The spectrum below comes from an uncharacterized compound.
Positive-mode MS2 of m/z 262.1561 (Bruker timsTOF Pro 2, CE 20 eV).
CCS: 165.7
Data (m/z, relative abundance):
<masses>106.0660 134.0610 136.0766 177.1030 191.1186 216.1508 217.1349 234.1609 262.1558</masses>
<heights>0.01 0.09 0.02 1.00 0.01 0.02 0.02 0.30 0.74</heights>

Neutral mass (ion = [M+H]+): 262.1561 - 1.0073 = 261.1488 Da.
10 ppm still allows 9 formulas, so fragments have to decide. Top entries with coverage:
C11H20FN3O3 -0.2 ppm, 3%
C7H19N9S +1.6 ppm, 1%
C14H19N3O2 +4.2 ppm, 100%
C9H20ClN7 +7.5 ppm, 76%
C9H17F2N7 -9.7 ppm, 2%
Annotation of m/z 234.1609 as C13H20N3O+ requires C14H19N3O2; C9H20ClN7 cannot supply it.
Best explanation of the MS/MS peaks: C14H19N3O2 (+4.2 ppm, RDBE 7).
Top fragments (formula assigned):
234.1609 C13H20N3O+, loss of carbon monoxide (CO)
177.1030 C10H13N2O+, loss of C4H7NO
134.0610 C8H8NO+, loss of C6H12N2O
Substructure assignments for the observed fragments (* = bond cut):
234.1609 *NCCN(C(=O)c1cncc(CC)c1)C(*)CC
177.1030 *CCN(*)C(=O)c1cncc(CC)c1
134.0610 *C(=O)c1cncc(CC)c1
Final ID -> CCc1cncc(C(=O)N2CCNC(=O)C2CC)c1 | C14H19N3O2
